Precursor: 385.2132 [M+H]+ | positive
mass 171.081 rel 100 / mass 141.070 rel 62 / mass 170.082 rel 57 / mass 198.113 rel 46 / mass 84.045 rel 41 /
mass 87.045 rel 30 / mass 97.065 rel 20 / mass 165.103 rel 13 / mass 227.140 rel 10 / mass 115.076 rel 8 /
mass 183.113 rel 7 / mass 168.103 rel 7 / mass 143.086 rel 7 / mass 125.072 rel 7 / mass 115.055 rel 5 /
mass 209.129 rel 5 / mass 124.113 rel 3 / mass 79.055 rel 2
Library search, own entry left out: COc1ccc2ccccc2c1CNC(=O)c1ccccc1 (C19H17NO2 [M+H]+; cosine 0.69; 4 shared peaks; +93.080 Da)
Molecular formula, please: C22H28N2O4
Which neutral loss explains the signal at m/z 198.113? C12H13NO
Which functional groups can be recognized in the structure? methoxy; urea; benzene ring; morpholine
Annotated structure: COc1ccc2ccccc2c1CNC(=O)N1CC(C)OC2(CCOCC2)C1
Known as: N-[(2-methoxynaphthalen-1-yl)methyl]-2-methyl-1,9-dioxa-4-azaspiro[5.5]undecane-4-carboxamide
Instrument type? Bruker timsTOF Pro 2
Collision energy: 40 eV
CCS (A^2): 192.9
